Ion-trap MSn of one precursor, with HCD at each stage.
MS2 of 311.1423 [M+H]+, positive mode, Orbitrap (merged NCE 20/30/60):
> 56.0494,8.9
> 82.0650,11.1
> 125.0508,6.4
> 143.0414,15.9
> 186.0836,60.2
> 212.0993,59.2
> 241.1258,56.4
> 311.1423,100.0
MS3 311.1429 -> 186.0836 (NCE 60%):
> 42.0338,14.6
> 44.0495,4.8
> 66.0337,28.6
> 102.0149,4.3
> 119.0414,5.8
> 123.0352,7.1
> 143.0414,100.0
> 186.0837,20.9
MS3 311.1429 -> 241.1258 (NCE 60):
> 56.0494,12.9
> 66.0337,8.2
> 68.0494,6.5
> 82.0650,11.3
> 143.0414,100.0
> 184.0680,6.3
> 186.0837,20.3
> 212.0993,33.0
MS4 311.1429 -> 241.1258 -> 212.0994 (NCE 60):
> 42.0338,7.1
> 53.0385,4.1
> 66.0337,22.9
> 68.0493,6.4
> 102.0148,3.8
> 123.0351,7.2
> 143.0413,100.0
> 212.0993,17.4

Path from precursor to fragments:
C13H17F2N6O+ -(C5H7N3O)-> C8H10F2N3+
C13H17F2N6O+ -(C2H2N2O)-> C11H15F2N4+ -(CH3N)-> C10H12F2N3+
Which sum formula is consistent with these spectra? C13H16F2N6O
Which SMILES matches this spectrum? FC(F)c1cc(N2CCN(Cc3ncon3)CC2)nc(C)n1
